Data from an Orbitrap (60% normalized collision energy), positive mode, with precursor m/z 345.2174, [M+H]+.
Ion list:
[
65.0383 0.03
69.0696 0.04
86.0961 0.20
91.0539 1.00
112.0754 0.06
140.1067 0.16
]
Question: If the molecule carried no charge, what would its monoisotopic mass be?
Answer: 344.2100
Question: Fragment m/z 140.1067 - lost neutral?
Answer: C12H15NO2
Question: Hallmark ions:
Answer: 91.0539 = benzyl/tropylium
Question: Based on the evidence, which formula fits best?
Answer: C20H28N2O3
Question: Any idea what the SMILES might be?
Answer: O=C(NCCC(=O)N1CCCCC1)C1CC(OCc2ccccc2)C1
